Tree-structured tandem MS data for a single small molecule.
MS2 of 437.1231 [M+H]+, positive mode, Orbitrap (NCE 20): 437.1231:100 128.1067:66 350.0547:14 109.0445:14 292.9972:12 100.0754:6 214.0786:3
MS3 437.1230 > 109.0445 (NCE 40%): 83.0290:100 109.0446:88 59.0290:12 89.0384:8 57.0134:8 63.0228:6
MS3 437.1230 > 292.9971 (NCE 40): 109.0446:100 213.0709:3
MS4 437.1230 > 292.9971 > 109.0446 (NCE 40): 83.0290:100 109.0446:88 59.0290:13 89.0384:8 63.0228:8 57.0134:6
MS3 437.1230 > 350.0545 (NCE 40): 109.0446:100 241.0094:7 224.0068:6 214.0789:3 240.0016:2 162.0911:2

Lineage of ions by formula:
C21H27BrFN2O2+ -(C14H21BrN2O2)-> C7H6F+
C21H27BrFN2O2+ -(C7H16N2O)-> C14H11BrFO+ -(C7H5BrO)-> C7H6F+
C21H27BrFN2O2+ -(C4H9NO)-> C17H18BrFNO+
FORMULA	C21H26BrFN2O2
SMILES	Fc1ccccc1COc1ccc(Br)cc1CNCCCN1CCOCC1
NAME	N-{5-bromo-2-[(2-fluorobenzyl)oxy]benzyl}-N-[3-(4-morpholinyl)propyl]amine
